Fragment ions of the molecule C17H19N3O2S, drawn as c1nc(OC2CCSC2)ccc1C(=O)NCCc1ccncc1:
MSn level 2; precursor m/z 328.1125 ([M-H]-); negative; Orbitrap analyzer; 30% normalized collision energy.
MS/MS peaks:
41.9980 75 CNO-; 92.0499 1000 C6H6N-; 94.0291 20; 223.0536 123 C10H11N2O2S-; 328.1114 168 C17H18N3O2S-
